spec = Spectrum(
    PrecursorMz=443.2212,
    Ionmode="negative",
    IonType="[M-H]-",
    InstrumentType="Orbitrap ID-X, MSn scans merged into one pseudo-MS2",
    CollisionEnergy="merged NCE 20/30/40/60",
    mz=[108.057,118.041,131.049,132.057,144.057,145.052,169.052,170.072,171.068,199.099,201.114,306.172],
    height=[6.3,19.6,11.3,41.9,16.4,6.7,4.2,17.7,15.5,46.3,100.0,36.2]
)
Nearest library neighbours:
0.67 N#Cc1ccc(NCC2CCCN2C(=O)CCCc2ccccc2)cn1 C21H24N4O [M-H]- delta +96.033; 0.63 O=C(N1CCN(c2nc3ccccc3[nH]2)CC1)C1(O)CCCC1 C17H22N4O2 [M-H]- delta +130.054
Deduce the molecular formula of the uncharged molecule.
C25H28N6O2
Molecule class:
Piperidines
Enter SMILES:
c1(C)onc(C)c1CC(=O)N1CCCC2(C1)Nc1cccnc1N=C2NCc1ccccc1
